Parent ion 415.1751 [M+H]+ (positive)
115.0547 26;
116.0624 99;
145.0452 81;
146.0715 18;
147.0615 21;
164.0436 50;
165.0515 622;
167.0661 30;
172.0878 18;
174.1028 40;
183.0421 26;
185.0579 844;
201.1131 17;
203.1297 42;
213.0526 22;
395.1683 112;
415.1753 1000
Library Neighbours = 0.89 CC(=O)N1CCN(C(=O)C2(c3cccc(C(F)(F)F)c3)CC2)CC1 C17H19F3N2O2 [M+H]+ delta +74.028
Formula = C22H21F3N4O
Smiles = O=C(N1CCCC(c2nnc3ccccn23)C1)C1(c2cccc(C(F)(F)F)c2)CC1
Instrument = Bruker timsTOF Pro 2
Collision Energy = 20/40/60 eV combined
Ccs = 183.7
